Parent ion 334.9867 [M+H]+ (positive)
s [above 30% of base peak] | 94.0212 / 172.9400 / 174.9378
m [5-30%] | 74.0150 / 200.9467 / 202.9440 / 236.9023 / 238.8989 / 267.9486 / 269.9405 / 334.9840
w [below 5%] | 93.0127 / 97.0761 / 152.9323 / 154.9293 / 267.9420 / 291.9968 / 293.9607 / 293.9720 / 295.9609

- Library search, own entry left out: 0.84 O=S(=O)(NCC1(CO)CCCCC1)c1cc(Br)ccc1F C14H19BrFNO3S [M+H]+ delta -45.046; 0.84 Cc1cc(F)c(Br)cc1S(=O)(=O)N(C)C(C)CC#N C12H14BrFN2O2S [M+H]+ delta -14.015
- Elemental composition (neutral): C11H12BrFN2O2S
- Which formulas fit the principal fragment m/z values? 236.9023 C6H3BrFO2S+, 172.9400 C6H3BrF+, 94.0212 C6H3F+
- If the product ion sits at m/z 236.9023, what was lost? C5H10N2
- What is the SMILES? CC(CC#N)N(C)S(=O)(=O)c1ccc(F)c(Br)c1
- Instrument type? Bruker timsTOF Pro 2
- Collision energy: stepped 20/40/60 eV
- CCS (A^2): 158.2
